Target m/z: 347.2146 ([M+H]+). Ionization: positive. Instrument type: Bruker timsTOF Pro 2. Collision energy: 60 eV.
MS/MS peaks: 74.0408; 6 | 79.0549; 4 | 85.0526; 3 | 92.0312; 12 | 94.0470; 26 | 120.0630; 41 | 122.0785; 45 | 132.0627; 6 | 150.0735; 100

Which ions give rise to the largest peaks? 150.0735 C6H10F2NO+; 122.0785 C5H10F2N+; 120.0630 C5H8F2N+; 94.0470 C3H6F2N+; 92.0312 C3H4F2N+. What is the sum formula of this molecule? C17H28F2N2O3. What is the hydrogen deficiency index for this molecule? 4. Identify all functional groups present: amide; tertiary amine; morpholine. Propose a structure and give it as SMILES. CCOC1CC(NC(=O)C2COCCN2CC(F)F)C12CCCC2. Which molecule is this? 4-(2,2-difluoroethyl)-N-{3-ethoxyspiro[3.4]octan-1-yl}morpholine-3-carboxamide.
